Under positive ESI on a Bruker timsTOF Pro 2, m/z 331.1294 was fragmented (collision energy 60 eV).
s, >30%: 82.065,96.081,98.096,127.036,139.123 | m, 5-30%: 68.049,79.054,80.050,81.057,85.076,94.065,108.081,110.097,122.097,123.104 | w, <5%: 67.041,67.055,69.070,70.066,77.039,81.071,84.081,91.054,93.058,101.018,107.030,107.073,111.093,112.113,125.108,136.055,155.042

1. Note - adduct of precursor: [M+H]+
2. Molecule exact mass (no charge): 330.1214
3. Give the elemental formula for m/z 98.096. C6H12N+
4. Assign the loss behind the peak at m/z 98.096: C9H9F2NO2S
5. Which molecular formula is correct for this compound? C15H20F2N2O2S
6. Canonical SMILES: CN1CCC2(CCN(S(=O)(=O)c3ccc(C(F)F)cc3)C2)C1
